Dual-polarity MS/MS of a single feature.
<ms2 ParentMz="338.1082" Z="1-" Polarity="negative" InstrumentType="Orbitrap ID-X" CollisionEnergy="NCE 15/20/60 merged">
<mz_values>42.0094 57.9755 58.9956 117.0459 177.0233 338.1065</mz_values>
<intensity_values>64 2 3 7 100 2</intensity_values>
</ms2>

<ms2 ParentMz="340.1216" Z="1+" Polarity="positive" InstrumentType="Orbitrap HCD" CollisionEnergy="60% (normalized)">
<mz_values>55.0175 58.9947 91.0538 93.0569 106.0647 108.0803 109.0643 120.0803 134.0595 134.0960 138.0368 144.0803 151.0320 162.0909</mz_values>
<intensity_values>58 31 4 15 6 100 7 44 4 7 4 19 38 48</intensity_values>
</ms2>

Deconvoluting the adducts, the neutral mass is 339.1155 from 338.1082 as [M-H]-, 339.1143 from 340.1216 as [M+H]+.
FORMULA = C17H17N5OS
FRAGMENTS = from the [M+H]+ precursor, 162.0909 C10H12NO+; 120.0803 C8H10N+; 108.0803 C7H10N+; 58.9947 C2H3S+; 55.0175 C3H3O+
SMILES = Cc1cccc(NC(=O)CCSc2nnnn2-c2ccccc2)c1
